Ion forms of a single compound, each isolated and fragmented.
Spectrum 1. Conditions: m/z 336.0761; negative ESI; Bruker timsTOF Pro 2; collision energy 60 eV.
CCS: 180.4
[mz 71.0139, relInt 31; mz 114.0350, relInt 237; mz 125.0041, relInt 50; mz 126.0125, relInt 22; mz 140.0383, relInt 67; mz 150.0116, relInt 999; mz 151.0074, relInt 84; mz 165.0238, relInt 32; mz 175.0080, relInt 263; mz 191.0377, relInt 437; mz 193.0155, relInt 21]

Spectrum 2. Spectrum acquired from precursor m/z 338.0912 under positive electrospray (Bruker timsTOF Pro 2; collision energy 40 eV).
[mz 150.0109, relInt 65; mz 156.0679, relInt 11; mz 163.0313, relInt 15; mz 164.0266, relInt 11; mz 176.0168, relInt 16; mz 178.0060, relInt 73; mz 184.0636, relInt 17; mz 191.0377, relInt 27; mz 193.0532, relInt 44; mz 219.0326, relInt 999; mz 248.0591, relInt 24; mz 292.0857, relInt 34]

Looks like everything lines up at 337.0834 from 336.0761 as [M-H]-; 337.0839 from 338.0912 as [M+H]+ neutral.
- Formula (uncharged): C15H16ClN3O4
- Assigned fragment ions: from the [M+H]+ precursor, 292.0857 C14H15ClN3O2+, 219.0326 C11H8ClN2O+, 193.0532 C10H10ClN2+
- Tentative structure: Cc1nn(-c2ccc(Cl)cc2)cc1C(=O)NCCC(O)C(=O)O
